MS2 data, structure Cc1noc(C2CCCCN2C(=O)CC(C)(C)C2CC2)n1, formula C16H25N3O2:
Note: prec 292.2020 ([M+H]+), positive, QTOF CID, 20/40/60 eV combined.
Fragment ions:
1) 83.0245,0.06 [C3H3N2O+]
2) 83.0862,0.19 [C6H11+]
3) 84.0813,0.89 [C5H10N+]
4) 97.1017,0.06 [C7H13+]
5) 125.0965,0.03 [C8H13O+]
6) 168.1137,0.23 [C8H14N3O+]
7) 208.1703,0.05 [C13H22NO+]
8) 292.2026,1.00 [C16H26N3O2+]
